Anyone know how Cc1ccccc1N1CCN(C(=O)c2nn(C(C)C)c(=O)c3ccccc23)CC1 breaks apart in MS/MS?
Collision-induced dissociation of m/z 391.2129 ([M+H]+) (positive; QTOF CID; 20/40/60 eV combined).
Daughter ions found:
Abundant (>30%): 130.0305 [C8H4NO+], 145.0407 [C8H5N2O+], 215.0826 [C12H11N2O2+], 391.2137 [C23H27N4O2+]
Less abundant (5-30%): 90.0346 [C6H4N+], 117.0457 [C7H5N2+], 173.0359 [C9H5N2O2+], 348.1718 [C21H22N3O2+]
